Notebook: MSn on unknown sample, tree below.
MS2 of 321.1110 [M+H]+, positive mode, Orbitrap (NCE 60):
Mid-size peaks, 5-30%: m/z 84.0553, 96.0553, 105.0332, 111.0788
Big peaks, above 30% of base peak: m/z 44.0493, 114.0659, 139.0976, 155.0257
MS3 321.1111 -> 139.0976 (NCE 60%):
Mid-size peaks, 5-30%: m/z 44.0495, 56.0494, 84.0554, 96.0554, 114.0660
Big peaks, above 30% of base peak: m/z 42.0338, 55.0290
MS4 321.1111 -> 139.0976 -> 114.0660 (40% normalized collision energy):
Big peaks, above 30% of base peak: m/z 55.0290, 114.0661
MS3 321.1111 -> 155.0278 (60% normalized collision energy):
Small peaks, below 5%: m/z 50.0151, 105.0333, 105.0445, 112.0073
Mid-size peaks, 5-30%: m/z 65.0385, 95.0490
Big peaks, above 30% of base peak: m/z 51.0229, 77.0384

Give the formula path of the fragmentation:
C15H18ClN4O2+ -(C9H7ClO2)-> C6H11N4+
{"formula": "C15H17ClN4O2", "smiles": "COc1ccc(CC(=O)N2CCn3c(C)nnc3C2)cc1Cl", "name": "2-(3-CHLORO-4-METHOXYPHENYL)-1-{3-METHYL-5H,6H,7H,8H-[1,2,4]TRIAZOLO[4,3-A]PYRAZIN-7-YL}ETHAN-1-ONE"}
